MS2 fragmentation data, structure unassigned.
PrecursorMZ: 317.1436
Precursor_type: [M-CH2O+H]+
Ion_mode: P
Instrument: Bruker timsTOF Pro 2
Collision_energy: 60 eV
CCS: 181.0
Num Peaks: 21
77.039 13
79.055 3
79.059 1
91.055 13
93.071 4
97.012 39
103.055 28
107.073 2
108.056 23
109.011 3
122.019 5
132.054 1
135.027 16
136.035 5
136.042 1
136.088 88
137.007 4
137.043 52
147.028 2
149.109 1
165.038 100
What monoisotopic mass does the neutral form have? 346.1463
Proposed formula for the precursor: C16H21N4OS+
Major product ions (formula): 165.038 C9H9OS+; 137.007 C7H5OS+; 136.088 C7H10N3+; 109.011 C6H5S+; 97.012 C5H5S+
Fragment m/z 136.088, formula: C7H10N3+
Anyone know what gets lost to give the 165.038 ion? C7H12N4
Which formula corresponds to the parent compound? C17H22N4O2S
Degree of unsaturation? 9
Structural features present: amide, piperidine, thiophene, pyrazole
What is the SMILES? CC(=O)NCc1ccc(C(=O)N2CCCC(n3cc(C)cn3)C2)s1
